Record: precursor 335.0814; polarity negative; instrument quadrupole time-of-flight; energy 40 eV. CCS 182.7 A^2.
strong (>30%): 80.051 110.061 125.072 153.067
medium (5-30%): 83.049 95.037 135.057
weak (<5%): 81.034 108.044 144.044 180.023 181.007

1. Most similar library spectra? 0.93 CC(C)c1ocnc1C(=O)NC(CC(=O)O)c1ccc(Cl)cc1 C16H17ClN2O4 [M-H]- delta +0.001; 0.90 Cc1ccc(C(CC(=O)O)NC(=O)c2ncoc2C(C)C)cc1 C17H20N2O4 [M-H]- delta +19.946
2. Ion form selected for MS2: [M-H]-
3. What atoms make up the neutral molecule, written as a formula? C16H17ClN2O4
4. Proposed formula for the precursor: C16H16ClN2O4-
5. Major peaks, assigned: 181.007 C9H6ClO2-, 153.067 C7H9N2O2-, 135.057 C7H7N2O-, 125.072 C6H9N2O-, 110.061 C6H8NO-, 108.044 C6H6NO-, 81.034 C5H5O-, 80.051 C5H6N-
6. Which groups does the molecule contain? carboxylic acid, amide, benzene ring, aryl chloride
7. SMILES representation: CC(C)c1ocnc1C(=O)NC(CC(=O)O)c1ccccc1Cl
8. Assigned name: 3-(2-chlorophenyl)-3-{[5-(propan-2-yl)-1,3-oxazol-4-yl]formamido}propanoic acid
